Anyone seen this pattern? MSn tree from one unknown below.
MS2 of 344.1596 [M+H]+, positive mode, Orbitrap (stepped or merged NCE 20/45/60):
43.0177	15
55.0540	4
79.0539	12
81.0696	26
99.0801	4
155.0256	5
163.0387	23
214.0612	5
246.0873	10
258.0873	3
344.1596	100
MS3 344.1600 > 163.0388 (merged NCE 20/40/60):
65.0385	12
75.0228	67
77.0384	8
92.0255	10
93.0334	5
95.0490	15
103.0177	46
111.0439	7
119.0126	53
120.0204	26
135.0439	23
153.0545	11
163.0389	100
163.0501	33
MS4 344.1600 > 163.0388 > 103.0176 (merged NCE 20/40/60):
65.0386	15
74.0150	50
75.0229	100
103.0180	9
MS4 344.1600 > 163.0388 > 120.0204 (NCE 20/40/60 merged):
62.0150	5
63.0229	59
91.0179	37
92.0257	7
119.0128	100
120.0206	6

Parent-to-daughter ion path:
C18H22N3O4+ -(C9H15N3O)-> C9H7O3+ -(C2H4O2)-> C7H3O+
C18H22N3O4+ -(C9H15N3O)-> C9H7O3+ -(C2H3O)-> C7H4O2+
1. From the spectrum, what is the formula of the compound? C18H21N3O4
2. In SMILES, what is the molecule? COC(=O)c1ccc(C(=O)Nc2cnn(CC3CCCCO3)c2)cc1
